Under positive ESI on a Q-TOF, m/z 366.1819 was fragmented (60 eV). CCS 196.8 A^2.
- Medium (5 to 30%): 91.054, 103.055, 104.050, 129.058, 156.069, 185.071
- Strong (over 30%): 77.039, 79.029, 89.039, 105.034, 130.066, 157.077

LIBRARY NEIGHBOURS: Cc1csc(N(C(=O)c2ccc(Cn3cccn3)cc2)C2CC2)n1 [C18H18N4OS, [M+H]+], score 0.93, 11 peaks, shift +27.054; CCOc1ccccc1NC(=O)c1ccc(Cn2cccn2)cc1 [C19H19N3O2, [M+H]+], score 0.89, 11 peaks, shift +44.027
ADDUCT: [M+H]+
CANDIDATE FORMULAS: C12H25FN7O3P (+1.6 ppm), C21H23N3O3 (+1.9 ppm), C13H24F5N3O3 (+2.3 ppm), C14H20FN9O2 (+6.1 ppm), C9H20F5N9O (+9.7 ppm); 56 CHNOPSFCl formulas within 10 ppm
FORMULA: C21H23N3O3
FRAGMENTS: 157.077 C10H9N2+; 156.069 C10H8N2+; 105.034 C7H5O+; 104.050 C7H6N+; 103.055 C8H7+; 89.039 C7H5+; 79.029 C4H3N2+; 77.039 C6H5+
DIAGNOSTIC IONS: 105.034 = benzoyl, 91.054 = benzyl/tropylium, 77.039 = phenyl
SMILES: O(CC)c1ccc(OCC)cc1NC(=O)c1ccc(Cn2cccn2)cc1
NAME: N-(2,5-diethoxyphenyl)-4-[(1H-pyrazol-1-yl)methyl]benzamide
